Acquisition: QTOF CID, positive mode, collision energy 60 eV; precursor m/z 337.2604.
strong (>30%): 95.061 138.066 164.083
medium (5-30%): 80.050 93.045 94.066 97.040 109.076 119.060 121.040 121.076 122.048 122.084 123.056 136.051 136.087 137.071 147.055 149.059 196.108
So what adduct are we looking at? [M+H]+
Give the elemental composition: C18H32N4O2
Please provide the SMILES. COCCn1nc(C)c(NC(=O)NC(C)CC2CCCCC2)c1C
